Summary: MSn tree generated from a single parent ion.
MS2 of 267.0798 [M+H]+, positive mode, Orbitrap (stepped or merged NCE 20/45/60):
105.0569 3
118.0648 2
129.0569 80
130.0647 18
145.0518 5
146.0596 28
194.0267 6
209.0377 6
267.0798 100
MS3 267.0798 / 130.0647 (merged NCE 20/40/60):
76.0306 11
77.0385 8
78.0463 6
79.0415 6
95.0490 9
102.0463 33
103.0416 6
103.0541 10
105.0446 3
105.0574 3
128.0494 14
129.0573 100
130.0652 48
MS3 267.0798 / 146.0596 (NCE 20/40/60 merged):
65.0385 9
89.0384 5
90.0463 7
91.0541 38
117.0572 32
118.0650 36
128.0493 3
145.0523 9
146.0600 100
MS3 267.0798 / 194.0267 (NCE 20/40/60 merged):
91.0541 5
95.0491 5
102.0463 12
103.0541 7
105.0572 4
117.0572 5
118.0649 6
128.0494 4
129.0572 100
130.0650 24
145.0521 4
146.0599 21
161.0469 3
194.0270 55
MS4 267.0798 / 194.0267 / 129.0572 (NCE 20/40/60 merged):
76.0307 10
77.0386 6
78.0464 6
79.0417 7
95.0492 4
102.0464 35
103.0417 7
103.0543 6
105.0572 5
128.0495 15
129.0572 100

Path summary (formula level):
C12H15N2O3S+, minus C3H7NO3S gives C9H8N+
C12H15N2O3S+, minus C3H7NO gives C9H8NO2S+, minus HO2S gives C9H7N+
Question: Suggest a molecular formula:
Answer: C12H14N2O3S
Question: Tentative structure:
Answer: COCCNS(=O)(=O)c1cccc2cnccc12
